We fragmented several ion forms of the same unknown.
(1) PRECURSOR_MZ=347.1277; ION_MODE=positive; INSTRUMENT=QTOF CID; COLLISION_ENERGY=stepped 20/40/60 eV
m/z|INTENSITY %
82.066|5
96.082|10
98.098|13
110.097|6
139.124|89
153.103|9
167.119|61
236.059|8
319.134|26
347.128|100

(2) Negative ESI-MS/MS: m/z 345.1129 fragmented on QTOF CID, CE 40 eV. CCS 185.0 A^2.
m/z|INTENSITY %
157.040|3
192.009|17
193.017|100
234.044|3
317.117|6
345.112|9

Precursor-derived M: 346.1204 from 347.1277 as [M+H]+; 346.1202 from 345.1129 as [M-H]-.
formula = C17H19ClN4O2
fragments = from the [M-H]- precursor, 317.117 C16H18ClN4O-, 234.044 C11H9ClN3O-, 193.017 C9H6ClN2O-
smiles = Clc1ccc2nc(CN3CC(=O)N4CCCCC4C3)[nH]c(=O)c2c1
